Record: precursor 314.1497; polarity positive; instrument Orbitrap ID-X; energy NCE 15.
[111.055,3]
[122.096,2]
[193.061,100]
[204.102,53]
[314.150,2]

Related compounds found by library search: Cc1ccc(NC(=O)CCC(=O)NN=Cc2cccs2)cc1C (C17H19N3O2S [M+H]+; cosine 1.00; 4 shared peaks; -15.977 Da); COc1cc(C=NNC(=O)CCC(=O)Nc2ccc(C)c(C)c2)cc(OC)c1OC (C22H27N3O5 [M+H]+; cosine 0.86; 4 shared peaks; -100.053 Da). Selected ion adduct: [M+H]+. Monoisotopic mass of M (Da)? 313.1426. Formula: C17H19N3O3. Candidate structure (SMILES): C(=NNC(=O)CCC(=O)Nc1ccc(C)cc1C)c1ccco1. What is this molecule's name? N-(2,4-dimethylphenyl)-4-[2-(2-furylmethylene)hydrazino]-4-oxobutanamide.
